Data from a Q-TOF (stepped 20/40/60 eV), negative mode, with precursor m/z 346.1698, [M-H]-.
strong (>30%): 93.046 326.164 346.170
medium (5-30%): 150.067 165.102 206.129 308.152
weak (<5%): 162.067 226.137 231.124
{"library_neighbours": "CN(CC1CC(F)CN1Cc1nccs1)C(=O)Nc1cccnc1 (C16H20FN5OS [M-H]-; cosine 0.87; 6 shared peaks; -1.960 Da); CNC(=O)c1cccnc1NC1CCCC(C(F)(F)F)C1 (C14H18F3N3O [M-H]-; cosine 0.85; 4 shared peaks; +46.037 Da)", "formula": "C17H22FN5O2", "smiles": "Cc1cc(CN2CC(F)CC2CN(C)C(=O)Nc2cccnc2)on1", "name": "3-{[(2S,4S)-4-fluoro-1-[(3-methyl-1,2-oxazol-5-yl)methyl]pyrrolidin-2-yl]methyl}-3-methyl-1-(pyridin-3-yl)urea"}
